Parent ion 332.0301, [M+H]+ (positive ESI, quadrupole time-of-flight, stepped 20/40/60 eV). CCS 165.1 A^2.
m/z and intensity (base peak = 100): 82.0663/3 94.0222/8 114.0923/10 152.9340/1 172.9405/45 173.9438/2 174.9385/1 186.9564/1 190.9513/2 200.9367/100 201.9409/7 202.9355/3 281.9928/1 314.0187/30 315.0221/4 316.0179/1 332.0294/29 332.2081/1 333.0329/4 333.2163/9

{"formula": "C13H15BrFNO3", "smiles": "COC1CC(CO)N(C(=O)c2ccc(F)c(Br)c2)C1"}
